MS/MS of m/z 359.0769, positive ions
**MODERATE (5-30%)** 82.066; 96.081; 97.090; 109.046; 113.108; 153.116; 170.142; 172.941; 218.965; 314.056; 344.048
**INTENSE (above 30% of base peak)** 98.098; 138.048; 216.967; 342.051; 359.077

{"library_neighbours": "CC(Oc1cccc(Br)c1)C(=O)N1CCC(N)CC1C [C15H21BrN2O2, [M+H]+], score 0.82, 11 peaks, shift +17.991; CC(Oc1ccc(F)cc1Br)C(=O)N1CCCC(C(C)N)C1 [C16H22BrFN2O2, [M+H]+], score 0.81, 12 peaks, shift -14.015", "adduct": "[M+H]+", "formula": "C15H20BrFN2O2", "fragments": "342.051 C15H18BrFNO2+, 216.967 C8H7BrFO+, 138.048 C8H7FO+, 113.108 C6H13N2+, 109.046 C7H6F+, 98.098 C6H12N+, 97.090 C6H11N+, 82.066 C5H8N+", "diagnostic_ions": "109.046 = fluorobenzyl", "groups": "amide, primary amine, benzene ring, piperidine, aryl fluoride, aryl bromide", "smiles": "CC(Oc1ccc(F)cc1Br)C(=O)N1CCC(N)CC1C", "instrument": "Bruker timsTOF Pro 2", "collision_energy": "stepped 20/40/60 eV", "ccs": "171.2"}
